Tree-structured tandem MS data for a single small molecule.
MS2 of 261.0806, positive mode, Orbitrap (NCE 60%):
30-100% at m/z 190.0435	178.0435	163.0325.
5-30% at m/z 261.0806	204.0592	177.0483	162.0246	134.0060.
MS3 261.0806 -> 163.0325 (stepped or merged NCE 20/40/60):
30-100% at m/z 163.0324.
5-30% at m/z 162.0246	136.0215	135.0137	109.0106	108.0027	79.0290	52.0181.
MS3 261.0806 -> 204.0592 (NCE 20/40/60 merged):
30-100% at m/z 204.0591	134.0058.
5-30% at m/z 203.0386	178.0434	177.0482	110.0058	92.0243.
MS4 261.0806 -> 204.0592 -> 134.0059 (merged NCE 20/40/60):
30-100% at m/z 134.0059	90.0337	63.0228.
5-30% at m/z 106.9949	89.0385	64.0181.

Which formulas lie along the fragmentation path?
C12H13N4OS+ -(C4H6N2O)-> C8H7N2S+
C12H13N4OS+ -(C2H3NO)-> C10H10N3S+
Which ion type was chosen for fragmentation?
[M+H]+
Determine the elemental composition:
C12H12N4OS
Assigned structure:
O=C1CN(c2cc(-c3cccs3)ncn2)CCN1
